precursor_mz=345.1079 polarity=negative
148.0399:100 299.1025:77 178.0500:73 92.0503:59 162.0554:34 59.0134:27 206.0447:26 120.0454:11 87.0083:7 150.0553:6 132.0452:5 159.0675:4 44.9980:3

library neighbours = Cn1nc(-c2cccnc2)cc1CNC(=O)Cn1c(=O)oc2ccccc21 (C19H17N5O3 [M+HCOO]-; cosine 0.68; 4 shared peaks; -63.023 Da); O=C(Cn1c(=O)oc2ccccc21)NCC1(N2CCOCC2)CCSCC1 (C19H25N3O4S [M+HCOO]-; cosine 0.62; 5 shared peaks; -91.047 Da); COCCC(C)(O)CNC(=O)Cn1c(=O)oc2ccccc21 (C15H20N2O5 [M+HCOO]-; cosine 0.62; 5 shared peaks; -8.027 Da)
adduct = [M+HCOO]-
neutral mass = 300.1110
candidate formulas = C17H17FN2S (+0.2 ppm), C9H13FN8O3 (+0.8 ppm), C16H16N2O4 (-4.4 ppm); 20 CHNOPSFCl formulas within 5 ppm
formula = C16H16N2O4
neutral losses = CH2O2 (formic acid from the adduct) to 299.1025
class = Benzenoids > Benzene and substituted derivatives
smiles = C(O)(C(=O)Nc1ccccc1)C(O)C(=O)Nc1ccccc1
name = 2,3-dihydroxy-N,N'-diphenylbutanediamide
instrument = Orbitrap ID-X
collision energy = NCE 20/45/60 merged
